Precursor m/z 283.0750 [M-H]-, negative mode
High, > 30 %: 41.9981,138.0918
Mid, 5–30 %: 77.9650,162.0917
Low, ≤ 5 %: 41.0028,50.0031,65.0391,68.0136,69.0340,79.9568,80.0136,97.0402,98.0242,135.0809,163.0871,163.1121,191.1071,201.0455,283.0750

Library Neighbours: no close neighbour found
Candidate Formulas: C15H13ClN4 (-2.1 ppm), C14H17ClO4 (+2.6 ppm), C12H16N2O4S (-2.8 ppm), C18H11F3 (+3.5 ppm); 20 CHNOPSFCl formulas within 5 ppm
Formula: C12H16N2O4S
Fragments: 138.0918 C8H12NO-; 80.0136 C4H2NO-; 77.9650 NO2S-; 65.0391 C5H5-; 41.9981 CNO-
Smiles: O=C(NS(=O)(=O)Cc1ccon1)C1CC2CCC1C2
Instrument: Orbitrap ID-X
Collision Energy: 45% (normalized)
